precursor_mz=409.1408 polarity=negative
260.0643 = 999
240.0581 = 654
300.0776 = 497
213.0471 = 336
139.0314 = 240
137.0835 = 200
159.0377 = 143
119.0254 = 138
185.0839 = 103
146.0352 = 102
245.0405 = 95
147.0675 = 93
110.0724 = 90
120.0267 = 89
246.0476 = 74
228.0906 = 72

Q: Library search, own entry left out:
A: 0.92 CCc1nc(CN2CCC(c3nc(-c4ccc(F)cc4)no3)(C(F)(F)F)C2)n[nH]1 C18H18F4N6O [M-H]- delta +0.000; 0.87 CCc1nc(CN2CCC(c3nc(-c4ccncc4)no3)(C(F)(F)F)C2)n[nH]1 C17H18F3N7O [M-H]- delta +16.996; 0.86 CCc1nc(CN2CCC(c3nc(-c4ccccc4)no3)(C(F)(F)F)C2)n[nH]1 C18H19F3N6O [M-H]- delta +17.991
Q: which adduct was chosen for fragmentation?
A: [M-H]-
Q: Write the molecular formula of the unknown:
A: C18H18F4N6O
Q: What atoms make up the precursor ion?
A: C18H17F4N6O-
Q: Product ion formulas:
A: 300.0776 C13H10F4N3O-, 260.0643 C13H8F2N3O-, 213.0471 C12H6FN2O-
Q: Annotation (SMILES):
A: CCc1nc(CN2CCC(c3nc(-c4cccc(F)c4)no3)(C(F)(F)F)C2)n[nH]1
Q: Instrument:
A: Bruker timsTOF Pro 2
Q: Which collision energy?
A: 40 eV
Q: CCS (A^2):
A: 188.3
